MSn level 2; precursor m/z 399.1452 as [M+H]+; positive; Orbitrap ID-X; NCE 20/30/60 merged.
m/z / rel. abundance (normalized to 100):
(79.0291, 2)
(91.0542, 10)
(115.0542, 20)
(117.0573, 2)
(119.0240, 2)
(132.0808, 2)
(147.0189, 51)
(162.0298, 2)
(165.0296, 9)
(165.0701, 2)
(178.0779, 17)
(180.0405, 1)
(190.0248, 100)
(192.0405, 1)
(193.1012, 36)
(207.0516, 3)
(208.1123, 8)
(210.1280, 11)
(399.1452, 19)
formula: C23H18N4O3
smiles: O=C(c1cnc2[nH]c(=O)[nH]c(=O)c2c1)N1Cc2ccccc2C(c2ccccc2)C1
